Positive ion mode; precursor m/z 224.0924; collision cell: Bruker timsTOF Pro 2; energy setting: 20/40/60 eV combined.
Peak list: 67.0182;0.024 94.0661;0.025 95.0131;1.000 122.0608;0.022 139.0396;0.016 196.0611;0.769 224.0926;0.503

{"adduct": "[M+H-CH3OH]+", "candidate_formulas": "C8H13F4N5 (+2.5 ppm), C12H17NO5 (+2.6 ppm), C10H19F2NO2S (+3.5 ppm), C7H18ClN5O3 (+6.0 ppm), C13H18FNOS (+7.9 ppm); 12 CHNOPSFCl formulas within 10 ppm", "formula": "C12H17NO5", "fragments": "196.0611 C9H10NO4+, 95.0131 C5H3O2+", "neutral_losses": "C2H4 (ethylene) to 196.0611", "smiles": "c1cc(C(=O)N(CCOC)CC(=O)OCC)co1", "name": "ethyl 2-[1-(furan-3-yl)-N-(2-methoxyethyl)formamido]acetate"}
